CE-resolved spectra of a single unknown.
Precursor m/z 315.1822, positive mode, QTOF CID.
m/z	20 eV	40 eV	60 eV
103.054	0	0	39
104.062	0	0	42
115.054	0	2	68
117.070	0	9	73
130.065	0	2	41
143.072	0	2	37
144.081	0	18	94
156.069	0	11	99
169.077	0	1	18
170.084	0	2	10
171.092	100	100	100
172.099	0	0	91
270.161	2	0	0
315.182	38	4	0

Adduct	[M+H]+
Fragments	172.099 C11H12N2+, 171.092 C11H11N2+, 169.077 C11H9N2+, 156.069 C10H8N2+, 130.065 C9H8N+, 117.070 C9H9+, 115.054 C9H7+, 104.062 C8H8+
Formula	C17H22N4O2
Smiles	COC1CC(C(N)=O)N(Cc2ccc(-n3ccnc3)cc2C)C1
